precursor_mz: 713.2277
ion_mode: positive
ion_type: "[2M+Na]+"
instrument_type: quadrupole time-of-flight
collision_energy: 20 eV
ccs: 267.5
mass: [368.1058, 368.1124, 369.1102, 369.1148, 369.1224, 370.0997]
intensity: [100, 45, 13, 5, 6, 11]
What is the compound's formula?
C14H23N3O3S2
